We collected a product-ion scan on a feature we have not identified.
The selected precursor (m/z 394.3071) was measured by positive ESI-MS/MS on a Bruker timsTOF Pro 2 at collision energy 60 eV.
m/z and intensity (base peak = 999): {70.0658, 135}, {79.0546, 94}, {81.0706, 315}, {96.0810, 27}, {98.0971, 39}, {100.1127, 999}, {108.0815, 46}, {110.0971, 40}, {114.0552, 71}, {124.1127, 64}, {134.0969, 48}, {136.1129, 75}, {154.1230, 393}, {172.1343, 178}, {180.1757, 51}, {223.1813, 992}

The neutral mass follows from [M+H]+ as 394.3071 - 1.0073 = 393.2998 Da.
Formula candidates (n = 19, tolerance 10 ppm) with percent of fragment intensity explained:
C22H39N3O3 +1.7 ppm, 100%
C27H39NO -8.5 ppm, 65%
C18H35N9O +8.6 ppm, 93%
Evidence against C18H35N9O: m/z 172.1343 is matched only by C9H18NO2+ from C22H39N3O3.
Fragments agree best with C22H39N3O3, which has 5 rings plus double bonds and a +1.7 ppm error.
Interpretation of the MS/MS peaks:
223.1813 C13H23N2O+, loss of C9H17NO2
172.1343 C9H18NO2+, loss of C13H22N2O
154.1230 C9H16NO+, loss of C13H24N2O2
100.1127 C6H14N+, loss of C16H26N2O3
81.0706 C6H9+, loss of C16H31N3O3
We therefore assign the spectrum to CC1CCN(C2CCC(NC(=O)N3CCCC3C3COCCC3O)CC2)CC1, a compound of formula C22H39N3O3.
